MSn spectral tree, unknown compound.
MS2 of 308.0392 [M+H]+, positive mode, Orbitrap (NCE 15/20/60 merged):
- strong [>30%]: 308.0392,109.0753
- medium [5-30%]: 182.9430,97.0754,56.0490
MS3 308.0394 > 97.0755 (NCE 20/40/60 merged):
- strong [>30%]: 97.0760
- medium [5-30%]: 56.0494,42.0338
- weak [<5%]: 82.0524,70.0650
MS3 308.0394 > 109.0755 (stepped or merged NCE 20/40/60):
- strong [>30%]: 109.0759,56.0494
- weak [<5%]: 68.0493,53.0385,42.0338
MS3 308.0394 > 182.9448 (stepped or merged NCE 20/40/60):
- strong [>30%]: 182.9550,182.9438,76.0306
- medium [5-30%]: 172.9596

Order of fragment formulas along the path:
C13H15BrN3O+ -(C8H6BrNO)-> C5H9N2+
C13H15BrN3O+ -(C7H6BrNO)-> C6H9N2+
C13H15BrN3O+ -(C6H11N3)-> C7H4BrO+
Formula	C13H14BrN3O
Smiles	Cc1c(CNC(=O)c2cccc(Br)c2)cnn1C
Name	3-bromo-N-[(1,5-dimethyl-1H-pyrazol-4-yl)methyl]benzamide
